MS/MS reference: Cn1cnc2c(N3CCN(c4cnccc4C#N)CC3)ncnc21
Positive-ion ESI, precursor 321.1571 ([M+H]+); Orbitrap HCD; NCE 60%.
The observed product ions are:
data = {176.0931: (100, "C8H10N5+"), 149.0821: 23, 146.0712: (18, "C8H8N3+"), 44.0494: (16, "C2H6N+"), 135.0664: (14, "C6H7N4+"), 133.0508: (12, "C6H5N4+"), 202.1089: (8, "C10H12N5+"), 119.0603: (7, "C7H7N2+"), 108.0555: 6}
